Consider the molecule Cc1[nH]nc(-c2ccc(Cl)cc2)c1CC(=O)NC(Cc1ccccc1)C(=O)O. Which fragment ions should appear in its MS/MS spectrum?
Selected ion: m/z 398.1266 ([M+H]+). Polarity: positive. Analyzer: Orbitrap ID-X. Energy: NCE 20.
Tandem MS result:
**big peaks** 398.1262 [C21H21ClN3O3+] 205.0522 [C11H10ClN2+] 233.0471 [C12H10ClN2O+] 120.0803 [C8H10N+]
**mid-size peaks** 166.0857 [C9H12NO2+] 221.1069 352.1220 [C20H19ClN3O+] 251.0579
